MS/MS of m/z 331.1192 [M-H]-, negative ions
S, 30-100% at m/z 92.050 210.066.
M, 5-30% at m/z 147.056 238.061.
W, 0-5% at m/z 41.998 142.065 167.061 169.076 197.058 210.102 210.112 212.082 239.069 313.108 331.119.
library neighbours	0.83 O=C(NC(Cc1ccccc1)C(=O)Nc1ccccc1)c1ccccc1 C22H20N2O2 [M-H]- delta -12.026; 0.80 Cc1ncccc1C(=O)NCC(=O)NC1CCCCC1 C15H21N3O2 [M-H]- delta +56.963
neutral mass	332.1273
formula	C19H16N4O2
diagnostic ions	41.998 = cyanate
smiles	Cc1ccc2ncc3c(=O)n(CC(=O)Nc4ccccc4)[nH]c3c2c1
name	2-{8-METHYL-3-OXO-2H,3H,5H-PYRAZOLO[4,3-C]QUINOLIN-2-YL}-N-PHENYLACETAMIDE
instrument	Orbitrap ID-X
collision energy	45% (normalized)
